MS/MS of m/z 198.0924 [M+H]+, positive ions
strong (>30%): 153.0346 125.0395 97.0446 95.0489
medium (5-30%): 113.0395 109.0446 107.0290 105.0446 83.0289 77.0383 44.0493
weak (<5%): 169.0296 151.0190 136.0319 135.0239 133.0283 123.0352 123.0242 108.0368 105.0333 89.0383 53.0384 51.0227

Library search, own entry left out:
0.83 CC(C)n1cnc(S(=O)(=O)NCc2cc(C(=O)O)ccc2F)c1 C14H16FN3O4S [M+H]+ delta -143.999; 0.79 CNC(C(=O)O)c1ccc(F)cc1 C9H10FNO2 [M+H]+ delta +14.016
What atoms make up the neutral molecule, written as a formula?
C10H12FNO2
Structure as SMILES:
CN(C)Cc1cc(C(=O)O)ccc1F
Instrument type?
Orbitrap ID-X
Collision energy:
NCE 60%
